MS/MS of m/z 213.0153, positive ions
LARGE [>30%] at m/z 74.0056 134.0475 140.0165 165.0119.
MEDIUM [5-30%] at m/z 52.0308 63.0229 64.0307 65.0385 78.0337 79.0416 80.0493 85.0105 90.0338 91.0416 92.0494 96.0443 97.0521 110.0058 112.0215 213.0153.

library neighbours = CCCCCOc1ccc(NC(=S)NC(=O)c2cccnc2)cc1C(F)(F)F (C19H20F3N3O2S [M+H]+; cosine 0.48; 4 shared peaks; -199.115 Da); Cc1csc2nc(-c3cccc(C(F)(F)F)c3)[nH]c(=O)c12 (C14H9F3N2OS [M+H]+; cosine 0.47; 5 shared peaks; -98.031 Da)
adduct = [M+H]+
candidate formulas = C8H8N2OS2 (+1.0 ppm), C5H4ClF3N4 (+1.7 ppm), C5H9O7P (-2.7 ppm), C7H10ClFO2S (+2.9 ppm), C13H2F2O (+3.1 ppm); 9 CHNOPSFCl formulas within 5 ppm
formula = C8H8N2OS2
fragments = 165.0119 C7H5N2OS+, 140.0165 C6H6NOS+, 74.0056 C2H4NS+
neutral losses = CH4S (methanethiol) to 165.0119
smiles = CSC1=N[S+]([O-])c2ccccc2N1
instrument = Orbitrap ID-X, MSn scans merged into one pseudo-MS2
collision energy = stepped or merged NCE 20/30/40/60
